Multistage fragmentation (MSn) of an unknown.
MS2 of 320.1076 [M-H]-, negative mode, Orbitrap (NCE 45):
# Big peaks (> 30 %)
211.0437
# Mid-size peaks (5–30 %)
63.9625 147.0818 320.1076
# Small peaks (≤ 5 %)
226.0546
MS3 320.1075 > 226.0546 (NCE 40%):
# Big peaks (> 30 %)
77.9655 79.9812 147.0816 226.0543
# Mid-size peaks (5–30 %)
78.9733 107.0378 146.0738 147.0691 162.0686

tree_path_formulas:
C15H18N3O3S- -(C5H6N2)-> C10H12NO3S-
Q: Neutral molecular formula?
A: C15H19N3O3S
Q: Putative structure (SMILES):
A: C1(C)(C)Cc2cc(S(=O)(=O)Nc3c(C)n[nH]c3C)ccc2O1
